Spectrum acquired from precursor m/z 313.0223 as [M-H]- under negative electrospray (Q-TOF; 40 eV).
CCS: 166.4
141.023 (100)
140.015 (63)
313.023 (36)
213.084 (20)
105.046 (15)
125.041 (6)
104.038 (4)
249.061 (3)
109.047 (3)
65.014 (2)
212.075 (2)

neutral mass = 314.0292
formula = C13H12ClFN2O2S
smiles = Cc1cc(S(=O)(=O)Nc2ccnc(C)c2Cl)ccc1F
name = N-(3-chloro-2-methylpyridin-4-yl)-4-fluoro-3-methylbenzene-1-sulfonamide
